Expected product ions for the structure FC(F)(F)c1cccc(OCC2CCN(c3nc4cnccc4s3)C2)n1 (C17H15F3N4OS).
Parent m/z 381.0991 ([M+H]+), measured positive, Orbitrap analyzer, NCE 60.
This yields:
**STRONG (30-100%)** 218.0746 [C11H12N3S+]
**MEDIUM (5-30%)** 136.0086 [C6H4N2S+]; 137.0164 [C6H5N2S+]; 150.0242; 164.0273 [C7H6N3S+]; 165.0353 [C7H7N3S+]; 177.0351 [C8H7N3S+]; 190.0432 [C9H8N3S+]; 381.0991 [C17H16F3N4OS+]
**WEAK (0-5%)** 163.0320 [C8H7N2S+]; 184.0866; 204.0590 [C10H10N3S+]
